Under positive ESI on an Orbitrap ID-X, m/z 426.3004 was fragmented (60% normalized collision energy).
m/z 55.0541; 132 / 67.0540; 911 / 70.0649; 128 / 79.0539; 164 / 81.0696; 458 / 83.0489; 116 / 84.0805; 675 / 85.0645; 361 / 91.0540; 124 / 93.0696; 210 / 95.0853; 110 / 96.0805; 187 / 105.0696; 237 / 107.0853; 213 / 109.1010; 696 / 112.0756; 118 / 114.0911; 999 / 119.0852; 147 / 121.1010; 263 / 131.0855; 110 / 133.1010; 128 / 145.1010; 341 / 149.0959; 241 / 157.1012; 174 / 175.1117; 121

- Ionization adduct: [M+H]+
- Provide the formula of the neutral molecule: C27H39NO3
- Which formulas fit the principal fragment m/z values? 114.0911 C6H12NO+; 109.1010 C8H13+; 67.0540 C5H7+
- Which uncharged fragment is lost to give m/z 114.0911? C21H28O2
- Diagnostic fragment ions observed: 84.0805 = tetrahydropyridinium (piperidine type)
- Hydrogen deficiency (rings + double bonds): 9
- Canonical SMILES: CC1=C2C(=O)C3C(CC=C4CC(O)CCC43C)C2CCC12OC1CC(C)CNC1C2C
- Name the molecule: Jervine
- What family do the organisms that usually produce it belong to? Melanthiaceae
